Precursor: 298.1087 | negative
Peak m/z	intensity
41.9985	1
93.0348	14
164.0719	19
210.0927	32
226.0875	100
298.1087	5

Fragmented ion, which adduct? [M-H]-
Formulas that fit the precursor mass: C17H17NO4 (+0.7 ppm), C10H17N7O2S (-1.6 ppm), C10H23ClN3O3P (-1.9 ppm), C11H23Cl2N3O2 (-2.5 ppm); 14 CHNOPSFCl formulas within 5 ppm
What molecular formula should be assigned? C17H17NO4
Which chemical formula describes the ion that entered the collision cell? C17H16NO4-
What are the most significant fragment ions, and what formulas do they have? 226.0875 C14H12NO2-; 210.0927 C14H12NO-; 164.0719 C9H10NO2-; 93.0348 C6H5O-
Please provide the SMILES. c1ccc(CNC(=O)c2ccc(OCC)cc2)cc1C(=O)O
Which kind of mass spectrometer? Orbitrap ID-X
Energy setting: 30% (normalized)
